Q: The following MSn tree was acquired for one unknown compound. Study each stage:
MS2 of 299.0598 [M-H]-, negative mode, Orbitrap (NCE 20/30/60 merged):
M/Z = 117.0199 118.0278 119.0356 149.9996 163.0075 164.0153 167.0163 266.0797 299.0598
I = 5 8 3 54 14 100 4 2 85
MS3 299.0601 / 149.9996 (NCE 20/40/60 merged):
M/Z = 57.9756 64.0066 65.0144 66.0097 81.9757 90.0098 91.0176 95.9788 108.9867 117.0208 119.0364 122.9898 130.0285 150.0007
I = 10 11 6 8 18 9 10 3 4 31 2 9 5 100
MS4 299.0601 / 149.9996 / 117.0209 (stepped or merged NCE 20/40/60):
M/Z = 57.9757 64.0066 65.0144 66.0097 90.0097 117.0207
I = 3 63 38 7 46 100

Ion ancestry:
C14H11N4O2S-, minus C9H9O2 gives C5H2N4S-, minus HS gives C5HN4-
1. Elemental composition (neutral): C14H12N4O2S
2. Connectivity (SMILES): COc1ccc(C(=O)CSc2ncnc3nc[nH]c23)cc1
